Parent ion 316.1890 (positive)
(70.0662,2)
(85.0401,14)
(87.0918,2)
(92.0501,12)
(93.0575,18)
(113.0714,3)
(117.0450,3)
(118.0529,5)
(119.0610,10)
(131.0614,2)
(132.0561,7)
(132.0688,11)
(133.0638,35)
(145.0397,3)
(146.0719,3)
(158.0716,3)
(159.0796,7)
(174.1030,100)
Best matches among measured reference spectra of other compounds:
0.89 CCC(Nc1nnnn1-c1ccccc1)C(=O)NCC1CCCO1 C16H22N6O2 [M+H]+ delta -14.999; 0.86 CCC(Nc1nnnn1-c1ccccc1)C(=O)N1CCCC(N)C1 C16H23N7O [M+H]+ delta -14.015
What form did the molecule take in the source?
[M+H]+
Formulas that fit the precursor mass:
C15H21N7O (+3.1 ppm), C12H25N7OS (-7.6 ppm), C14H28F3NOS (-8.4 ppm), C16H26FNO4 (-9.1 ppm); 21 CHNOPSFCl formulas within 10 ppm
Molecular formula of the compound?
C15H21N7O
Annotate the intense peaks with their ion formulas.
119.0610 C7H7N2+; 93.0575 C6H7N+; 92.0501 C6H6N+; 85.0401 C3H5N2O+
State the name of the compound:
1-(3-aminopyrrolidin-1-yl)-2-[(1-phenyl-1H-1,2,3,4-tetrazol-5-yl)amino]butan-1-one
Structure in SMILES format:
CCC(Nc1nnnn1-c1ccccc1)C(=O)N1CCC(N)C1
MS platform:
Bruker timsTOF Pro 2
Collision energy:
40 eV
CCS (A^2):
176.2
